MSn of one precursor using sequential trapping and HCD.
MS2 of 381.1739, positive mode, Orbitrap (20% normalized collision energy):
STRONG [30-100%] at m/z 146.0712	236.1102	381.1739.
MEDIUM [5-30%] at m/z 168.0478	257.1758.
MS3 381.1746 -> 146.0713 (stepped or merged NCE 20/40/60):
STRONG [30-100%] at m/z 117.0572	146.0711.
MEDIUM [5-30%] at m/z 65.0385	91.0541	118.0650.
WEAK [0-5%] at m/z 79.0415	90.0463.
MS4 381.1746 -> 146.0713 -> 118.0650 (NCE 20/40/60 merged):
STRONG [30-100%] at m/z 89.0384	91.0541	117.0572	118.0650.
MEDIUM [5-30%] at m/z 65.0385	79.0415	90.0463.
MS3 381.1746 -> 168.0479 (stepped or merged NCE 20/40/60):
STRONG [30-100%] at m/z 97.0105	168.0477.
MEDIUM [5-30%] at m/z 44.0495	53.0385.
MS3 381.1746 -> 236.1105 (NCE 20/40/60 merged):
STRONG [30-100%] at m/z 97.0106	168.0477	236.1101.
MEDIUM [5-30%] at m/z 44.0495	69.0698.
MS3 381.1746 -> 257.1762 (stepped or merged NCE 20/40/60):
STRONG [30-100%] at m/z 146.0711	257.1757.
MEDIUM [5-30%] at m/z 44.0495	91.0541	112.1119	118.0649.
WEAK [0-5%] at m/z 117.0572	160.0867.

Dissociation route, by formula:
C21H25N4OS+ -(C13H17NOS)-> C8H8N3+ -(N2)-> C8H8N+
C21H25N4OS+ -(C13H15N3)-> C8H10NOS+
C21H25N4OS+ -(C8H7N3)-> C13H18NOS+
C21H25N4OS+ -(C6H4OS)-> C15H21N4+
Q: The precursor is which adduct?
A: [M+H]+
Q: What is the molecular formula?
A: C21H24N4OS
Q: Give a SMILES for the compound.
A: O=C(Cc1cccs1)N(CCn1ccc(-c2ccncc2)n1)C1CCCC1
